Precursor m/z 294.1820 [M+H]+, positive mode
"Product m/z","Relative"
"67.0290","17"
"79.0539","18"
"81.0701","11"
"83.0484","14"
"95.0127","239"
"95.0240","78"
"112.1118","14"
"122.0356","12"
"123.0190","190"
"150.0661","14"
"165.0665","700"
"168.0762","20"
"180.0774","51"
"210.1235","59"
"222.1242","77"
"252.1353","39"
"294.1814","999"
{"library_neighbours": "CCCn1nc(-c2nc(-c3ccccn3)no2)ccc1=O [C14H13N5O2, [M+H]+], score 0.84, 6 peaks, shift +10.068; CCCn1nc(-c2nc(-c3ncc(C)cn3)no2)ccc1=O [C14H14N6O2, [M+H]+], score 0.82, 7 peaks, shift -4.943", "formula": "C15H23N3O3", "fragments": "165.0665 C8H9N2O2+, 123.0190 C5H3N2O2+, 95.0240 C4H3N2O+", "rdbe": "6", "smiles": "CCCn1nc(C(=O)N(CC)CC2CCOC2)ccc1=O", "instrument": "Bruker timsTOF Pro 2", "collision_energy": "20/40/60 eV combined", "ccs": "169.0"}
